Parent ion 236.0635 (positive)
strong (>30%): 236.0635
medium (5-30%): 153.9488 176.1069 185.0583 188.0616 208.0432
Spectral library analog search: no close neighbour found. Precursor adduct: [M+H-H2O]+. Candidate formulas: C11H9F2N3O2 (+2.0 ppm), C14H11N3S (-2.3 ppm), C8H10F3N3O3 (-2.5 ppm), C9H14F2NO3P (-4.5 ppm); 8 CHNOPSFCl formulas within 5 ppm. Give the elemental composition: C11H9F2N3O2. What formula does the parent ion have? C11H8F2N3O+. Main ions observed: 208.0432 C10H6F2N2O+, 188.0616 C10H7FN3+, 185.0583 C10H7N3O+. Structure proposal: O=C(O)c1cnn2c(C(F)F)cc(C3CC3)nc12. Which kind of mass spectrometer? Orbitrap ID-X. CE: NCE 20.
